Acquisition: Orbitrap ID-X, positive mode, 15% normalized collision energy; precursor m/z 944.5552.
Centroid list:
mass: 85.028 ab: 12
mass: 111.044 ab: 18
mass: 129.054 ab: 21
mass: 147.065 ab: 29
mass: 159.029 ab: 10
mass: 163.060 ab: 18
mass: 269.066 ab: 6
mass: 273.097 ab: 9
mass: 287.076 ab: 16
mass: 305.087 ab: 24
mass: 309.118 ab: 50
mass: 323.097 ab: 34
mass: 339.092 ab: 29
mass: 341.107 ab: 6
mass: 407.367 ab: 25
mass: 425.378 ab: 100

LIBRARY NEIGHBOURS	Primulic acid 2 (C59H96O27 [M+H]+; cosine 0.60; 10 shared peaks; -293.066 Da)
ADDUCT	[M+NH4]+
FORMULA	C48H78O17
CLASS	Lipids and lipid-like molecules > Prenol lipids > Terpene glycosides
NP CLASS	Terpenoids; Triterpenoids; Oleanane triterpenoids
GROUPS	carboxylic acid, alcohol, glycoside
SMILES	CC1OC(OC2C(OC3C(OC4CCC5(C)C(CCC6(C)C5CC=C5C7CC(C)(C)CC(O)C7(C)CCC56C)C4(C)C)OC(C(=O)O)C(O)C3O)OC(CO)C(O)C2O)C(O)C(O)C1O
